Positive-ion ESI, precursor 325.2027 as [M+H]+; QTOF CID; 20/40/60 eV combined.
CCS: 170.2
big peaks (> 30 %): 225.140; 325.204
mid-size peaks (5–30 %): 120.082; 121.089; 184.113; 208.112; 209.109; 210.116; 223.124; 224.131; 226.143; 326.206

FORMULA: C19H24N4O
SMILES: Cc1cc(CNc2cccc(CN3CCNC(=O)C3)c2)cc(C)n1
NAME: 4-[(3-{[(2,6-dimethylpyridin-4-yl)methyl]amino}phenyl)methyl]piperazin-2-one
